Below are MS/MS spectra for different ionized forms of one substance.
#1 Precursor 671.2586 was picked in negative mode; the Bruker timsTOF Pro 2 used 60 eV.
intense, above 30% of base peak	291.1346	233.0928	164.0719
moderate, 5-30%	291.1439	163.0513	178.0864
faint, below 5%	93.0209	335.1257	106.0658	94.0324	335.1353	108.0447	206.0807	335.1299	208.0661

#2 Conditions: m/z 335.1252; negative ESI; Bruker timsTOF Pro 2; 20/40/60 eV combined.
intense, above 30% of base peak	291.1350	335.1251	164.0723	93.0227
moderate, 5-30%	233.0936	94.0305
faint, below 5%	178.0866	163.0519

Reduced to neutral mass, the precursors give 336.1329 from 671.2586 as [2M-H]-, 336.1325 from 335.1252 as [M-H]-.
Formula: C16H20N2O6
Fragments: from the [2M-H]- precursor, 291.1346 C15H19N2O4-, 233.0928 C12H13N2O3-, 178.0864 C10H12NO2-, 164.0719 C9H10NO2-, 163.0513 C8H7N2O2-
Name: 2-{4-[2-(oxolan-3-yloxy)pyridine-4-carbonyl]morpholin-3-yl}acetic acid
Smiles: O=C(O)CC1COCCN1C(=O)c1ccnc(OC2CCOC2)c1
